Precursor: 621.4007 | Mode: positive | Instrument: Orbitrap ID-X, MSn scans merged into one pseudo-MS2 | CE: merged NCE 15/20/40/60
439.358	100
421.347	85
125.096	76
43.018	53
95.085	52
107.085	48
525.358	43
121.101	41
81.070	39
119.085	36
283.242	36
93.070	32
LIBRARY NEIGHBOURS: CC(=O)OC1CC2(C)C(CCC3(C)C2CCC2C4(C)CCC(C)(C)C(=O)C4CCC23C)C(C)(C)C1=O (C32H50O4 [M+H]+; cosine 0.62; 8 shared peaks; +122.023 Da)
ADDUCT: [M+H]+
NEUTRAL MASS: 620.3924
FORMULA: C35H56O9
NP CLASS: Terpenoids / Triterpenoids
GROUPS: carboxylic acid; ester; alcohol; steroid-type tetracycle
SMILES: C=C(C)C(O)CCC(C)(O)C1(O)CCC2(C)C1C(OC(C)=O)CC1C3(C)CCC(OC(=O)CC(=O)O)C(C)(C)C3CCC12C
REPORTED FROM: Betula pendula
